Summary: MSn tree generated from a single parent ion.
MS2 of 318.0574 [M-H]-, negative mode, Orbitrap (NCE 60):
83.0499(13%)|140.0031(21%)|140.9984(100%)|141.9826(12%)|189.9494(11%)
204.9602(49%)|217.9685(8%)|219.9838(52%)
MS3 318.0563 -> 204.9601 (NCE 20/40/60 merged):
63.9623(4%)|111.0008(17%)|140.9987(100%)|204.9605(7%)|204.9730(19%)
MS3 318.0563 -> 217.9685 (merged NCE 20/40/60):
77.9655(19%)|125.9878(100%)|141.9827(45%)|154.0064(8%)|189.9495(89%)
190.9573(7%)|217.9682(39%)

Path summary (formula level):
C13H17ClNO4S- -(C6H12O)-> C7H5ClNO3S-
formula	C13H18ClNO4S
smiles	COc1ccc(S(=O)(=O)NCCC(O)C2CC2)cc1Cl
